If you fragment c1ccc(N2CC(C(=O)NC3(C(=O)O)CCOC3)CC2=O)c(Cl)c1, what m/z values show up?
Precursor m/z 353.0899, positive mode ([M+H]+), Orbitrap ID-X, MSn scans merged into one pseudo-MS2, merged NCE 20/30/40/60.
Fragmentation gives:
51.023 23 | 55.018 7 | 75.023 5 | 77.038 25 | 86.060 4 |
95.049 27 | 130.065 7 | 138.010 13 | 139.006 5 | 140.026 100 |
140.071 6 | 168.066 23 | 194.037 27 | 196.060 9 | 214.071 13 |
353.090 6
